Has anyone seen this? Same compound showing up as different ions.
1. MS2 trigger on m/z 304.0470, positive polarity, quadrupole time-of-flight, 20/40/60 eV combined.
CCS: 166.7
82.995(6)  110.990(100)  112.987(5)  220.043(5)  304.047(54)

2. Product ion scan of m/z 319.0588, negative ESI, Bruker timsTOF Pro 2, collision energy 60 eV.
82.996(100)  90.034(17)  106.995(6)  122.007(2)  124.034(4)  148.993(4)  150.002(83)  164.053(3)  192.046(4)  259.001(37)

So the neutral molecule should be 320.0663 from 304.0470 as [M+H-NH3]+, 320.0661 from 319.0588 as [M-H]-.
formula: C15H16N2O2S2
fragments: from the [M+H-NH3]+ precursor, 220.043 C11H10NO2S+; 110.990 C5H3OS+; 82.995 C4H3S+
smiles: CC1CCc2c(sc(NC(=O)c3cccs3)c2C(N)=O)C1
